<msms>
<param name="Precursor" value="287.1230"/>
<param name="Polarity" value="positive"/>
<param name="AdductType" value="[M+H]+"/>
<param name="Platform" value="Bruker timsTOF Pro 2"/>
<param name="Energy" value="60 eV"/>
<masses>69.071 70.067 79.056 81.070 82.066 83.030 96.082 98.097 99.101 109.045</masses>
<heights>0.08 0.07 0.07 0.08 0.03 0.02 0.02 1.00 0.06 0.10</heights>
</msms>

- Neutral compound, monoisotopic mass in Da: 286.1151
- Give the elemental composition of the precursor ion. C13H20FN2O2S+
- Can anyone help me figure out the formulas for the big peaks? 109.045 C7H6F+, 98.097 C6H12N+, 81.070 C6H9+, 70.067 C4H8N+, 69.071 C5H9+
- Suggest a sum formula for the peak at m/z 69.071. C5H9+
- Which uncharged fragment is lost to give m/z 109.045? C6H14N2O2S
- Diagnostic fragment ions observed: 109.045 = fluorobenzyl
- Chemical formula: C13H19FN2O2S
- Calc. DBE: 5
- What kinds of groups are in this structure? secondary amine; sulfonamide; benzene ring; aryl fluoride
- Output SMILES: Cc1cccc(F)c1S(=O)(=O)NC1CCCNCC1
